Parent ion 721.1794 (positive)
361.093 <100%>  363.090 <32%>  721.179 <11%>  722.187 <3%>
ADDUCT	[2M+H]+
NEUTRAL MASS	360.0852
FORMULA	C16H16ClF3N2O2
RDBE	8
INSTRUMENT	Bruker timsTOF Pro 2
COLLISION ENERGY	20 eV
CCS	240.7
